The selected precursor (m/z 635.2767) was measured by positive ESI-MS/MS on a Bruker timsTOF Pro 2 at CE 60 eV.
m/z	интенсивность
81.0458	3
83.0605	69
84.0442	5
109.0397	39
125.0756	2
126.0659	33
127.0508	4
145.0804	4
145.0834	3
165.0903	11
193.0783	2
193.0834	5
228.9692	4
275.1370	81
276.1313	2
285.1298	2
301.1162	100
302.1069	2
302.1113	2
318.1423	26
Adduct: [2M+H]+
Neutral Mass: 317.1351
Formula: C14H18F3N3O2
Fragments: 301.1162 C14H16F3N2O2+; 275.1370 C13H18F3N2O+; 83.0605 C4H7N2+
Groups: amide; trifluoromethyl
Smiles: NC(=O)c1cc(NC(=O)CC2CCC(C(F)(F)F)CC2)c[nH]1
